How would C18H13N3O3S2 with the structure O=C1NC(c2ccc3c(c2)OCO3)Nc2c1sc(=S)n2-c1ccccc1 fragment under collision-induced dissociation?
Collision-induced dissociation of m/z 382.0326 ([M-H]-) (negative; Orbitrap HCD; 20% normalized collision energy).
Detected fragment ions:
382.032 100
41.998 96
204.012 90
306.088 23
